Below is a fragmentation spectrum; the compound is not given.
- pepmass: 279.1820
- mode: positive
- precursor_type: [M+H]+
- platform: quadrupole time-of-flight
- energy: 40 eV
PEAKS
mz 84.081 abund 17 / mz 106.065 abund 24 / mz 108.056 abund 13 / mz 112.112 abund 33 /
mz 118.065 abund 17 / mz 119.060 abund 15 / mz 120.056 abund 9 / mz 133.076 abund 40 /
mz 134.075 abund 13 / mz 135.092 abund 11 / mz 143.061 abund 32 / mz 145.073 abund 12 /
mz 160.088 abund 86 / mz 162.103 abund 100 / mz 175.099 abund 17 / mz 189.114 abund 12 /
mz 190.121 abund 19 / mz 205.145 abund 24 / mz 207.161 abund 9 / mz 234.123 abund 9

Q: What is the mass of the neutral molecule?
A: 278.1743
Q: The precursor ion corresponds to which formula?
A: C14H23N4O2+
Q: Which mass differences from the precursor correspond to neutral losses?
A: C3H6O2 (C3H6O2 (methyl acetate or propionic acid)) to 205.145
Q: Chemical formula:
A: C14H22N4O2
Q: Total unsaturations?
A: 6
Q: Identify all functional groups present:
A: ester; tertiary amine; aniline nitrogen; pyrrolidine; pyrimidine
Q: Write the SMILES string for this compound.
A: CCOC(=O)c1nccc(N2CCC(C)(N(C)C)C2)n1
